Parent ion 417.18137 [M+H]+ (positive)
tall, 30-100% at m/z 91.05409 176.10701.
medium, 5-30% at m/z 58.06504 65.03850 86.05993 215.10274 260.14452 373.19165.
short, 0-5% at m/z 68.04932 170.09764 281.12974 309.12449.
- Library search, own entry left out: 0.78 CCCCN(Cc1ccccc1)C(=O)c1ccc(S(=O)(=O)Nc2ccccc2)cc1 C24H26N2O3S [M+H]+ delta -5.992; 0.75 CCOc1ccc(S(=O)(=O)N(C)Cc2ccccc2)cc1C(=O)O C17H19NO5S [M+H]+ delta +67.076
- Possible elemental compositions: C18H38ClO2PS2 (+0.4 ppm), C12H23F3N8O5 (-0.6 ppm), C22H25FN2O5 (-1.6 ppm); 70 CHNOPSFCl formulas within 5 ppm
- Which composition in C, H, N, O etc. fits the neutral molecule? C22H25FN2O5
- Which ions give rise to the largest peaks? 373.19165 C21H26FN2O3+, 215.10274 C9H15N2O4+, 176.10701 C11H14NO+, 91.05409 C7H7+, 65.03850 C5H5+
- Resolved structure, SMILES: CN(CCOc1ccccc1F)C(=O)C1CC(O)CN1C(=O)OCc1ccccc1
- Which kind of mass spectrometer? Orbitrap ID-X, MSn scans merged into one pseudo-MS2
- Which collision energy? stepped or merged NCE 15/20/40/60
